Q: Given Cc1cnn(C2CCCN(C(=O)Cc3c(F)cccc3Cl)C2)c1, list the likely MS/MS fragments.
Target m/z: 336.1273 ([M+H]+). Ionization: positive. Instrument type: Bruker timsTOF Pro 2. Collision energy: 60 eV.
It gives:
intense, > 30 %: 84.081 [C5H10N+], 143.006 [C7H5ClF+]. moderate, 5–30 %: 107.030 [C7H4F+]. faint, ≤ 5 %: 67.054 [C5H7+], 82.065 [C5H8N+], 108.037 [C7H5F+].
